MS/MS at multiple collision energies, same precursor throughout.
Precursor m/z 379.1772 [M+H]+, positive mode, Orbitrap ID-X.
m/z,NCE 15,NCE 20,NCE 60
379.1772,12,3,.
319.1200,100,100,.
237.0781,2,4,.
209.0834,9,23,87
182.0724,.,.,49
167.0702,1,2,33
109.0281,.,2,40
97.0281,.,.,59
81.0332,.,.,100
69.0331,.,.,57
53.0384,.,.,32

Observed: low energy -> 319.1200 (C15H16FN4O3+) base peak; high energy -> 81.0332 (C5H5O+) base peak.
Q: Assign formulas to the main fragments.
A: 319.1200 C15H16FN4O3+, 209.0834 C9H10FN4O+, 182.0724 C8H9FN3O+, 167.0702 C9H11O3+, 109.0281 C6H5O2+, 97.0281 C5H5O2+, 81.0332 C5H5O+, 69.0331 C4H5O+
Q: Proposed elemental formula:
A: C18H23FN4O4
Q: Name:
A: 5-fluoro-6-methyl-2-(4-{5-[(propan-2-yloxy)methyl]furan-2-carbonyl}piperazin-1-yl)-3,4-dihydropyrimidin-4-one
Q: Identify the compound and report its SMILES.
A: c1(=O)[nH]c(N2CCN(C(=O)c3ccc(COC(C)C)o3)CC2)nc(C)c1F
